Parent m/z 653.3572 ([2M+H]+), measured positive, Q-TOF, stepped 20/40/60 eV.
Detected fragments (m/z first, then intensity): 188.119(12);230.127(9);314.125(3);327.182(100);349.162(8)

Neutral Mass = 326.1743
Formula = C18H22N4O2
Smiles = Cc1cc(C)n(-c2cccc(NC(=O)CC3CCCC(=O)N3)c2)n1
Name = N-[3-(3,5-dimethyl-1H-pyrazol-1-yl)phenyl]-2-(6-oxopiperidin-2-yl)acetamide
